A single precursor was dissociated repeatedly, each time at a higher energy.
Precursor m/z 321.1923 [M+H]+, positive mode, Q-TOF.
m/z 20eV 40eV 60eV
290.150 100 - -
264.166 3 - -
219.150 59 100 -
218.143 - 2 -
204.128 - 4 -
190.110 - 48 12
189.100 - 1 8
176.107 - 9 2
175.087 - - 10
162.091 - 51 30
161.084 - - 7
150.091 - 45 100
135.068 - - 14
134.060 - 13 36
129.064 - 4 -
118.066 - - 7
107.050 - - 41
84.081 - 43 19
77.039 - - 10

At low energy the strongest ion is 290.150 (C15H20N3O3+), but at high energy 150.091 (C9H12NO+) outgrows it.
Formula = C16H24N4O3
Smiles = CNC(=O)NC(=O)C(C)N1CCN(c2cccc(OC)c2)CC1
